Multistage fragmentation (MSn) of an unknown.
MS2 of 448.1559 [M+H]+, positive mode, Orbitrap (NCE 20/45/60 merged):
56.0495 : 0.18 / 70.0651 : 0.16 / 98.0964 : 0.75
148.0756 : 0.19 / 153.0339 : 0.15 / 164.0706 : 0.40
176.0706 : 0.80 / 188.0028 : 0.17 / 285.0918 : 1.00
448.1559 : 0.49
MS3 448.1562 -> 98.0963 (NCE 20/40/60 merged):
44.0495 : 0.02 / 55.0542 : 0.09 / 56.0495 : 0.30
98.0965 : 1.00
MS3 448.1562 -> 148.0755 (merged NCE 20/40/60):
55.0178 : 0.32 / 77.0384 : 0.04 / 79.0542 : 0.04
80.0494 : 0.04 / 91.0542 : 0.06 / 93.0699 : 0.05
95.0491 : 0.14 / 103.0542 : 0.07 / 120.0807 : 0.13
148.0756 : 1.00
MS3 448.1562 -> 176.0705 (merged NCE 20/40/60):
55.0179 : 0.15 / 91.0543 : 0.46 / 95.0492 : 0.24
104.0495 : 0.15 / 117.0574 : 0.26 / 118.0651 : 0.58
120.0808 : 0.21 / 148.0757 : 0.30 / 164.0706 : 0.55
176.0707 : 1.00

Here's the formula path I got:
C23H28Cl2N3O2+ -(C17H16Cl2N2O2)-> C6H12N+
C23H28Cl2N3O2+ -(C14H18Cl2N2O)-> C9H10NO+
C23H28Cl2N3O2+ -(C13H18Cl2N2)-> C10H10NO2+
Q: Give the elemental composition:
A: C23H27Cl2N3O2
Q: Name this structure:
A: Aripiprazole
Q: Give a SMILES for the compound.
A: O=C1CCc2ccc(OCCCCN3CCN(c4cccc(Cl)c4Cl)CC3)cc2N1
